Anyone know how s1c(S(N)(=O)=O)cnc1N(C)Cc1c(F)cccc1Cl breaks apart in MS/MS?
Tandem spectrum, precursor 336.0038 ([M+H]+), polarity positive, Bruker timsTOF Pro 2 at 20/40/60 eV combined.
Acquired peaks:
143.006:100[C7H5ClF+] 336.004:48[C11H12ClFN3O2S2+] 107.030:10[C7H4F+] 108.037:6[C7H5F+] 256.023:4 191.990:3[C4H6N3O2S2+] 116.991:3
